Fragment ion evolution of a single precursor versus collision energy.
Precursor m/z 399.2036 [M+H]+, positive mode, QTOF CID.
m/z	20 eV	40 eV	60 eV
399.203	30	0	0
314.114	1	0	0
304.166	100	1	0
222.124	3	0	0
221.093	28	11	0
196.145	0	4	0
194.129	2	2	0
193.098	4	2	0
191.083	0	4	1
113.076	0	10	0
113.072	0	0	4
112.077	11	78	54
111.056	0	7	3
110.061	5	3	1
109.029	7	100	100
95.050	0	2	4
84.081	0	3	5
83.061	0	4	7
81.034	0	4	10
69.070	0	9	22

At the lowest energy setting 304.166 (C16H22N3O3+) is the base peak; at the highest, 109.029 (C6H5O2+) is.
- Peak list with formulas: 304.166 C16H22N3O3+, 221.093 C11H13N2O3+, 112.077 C6H10NO+, 109.029 C6H5O2+, 81.034 C5H5O+, 69.070 C5H9+
- Based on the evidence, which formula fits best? C21H26N4O4
- Proposed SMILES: O=C(c1ccc(Cn2ccccc2=O)o1)N1CCN(C(=O)N2CCCCC2)CC1
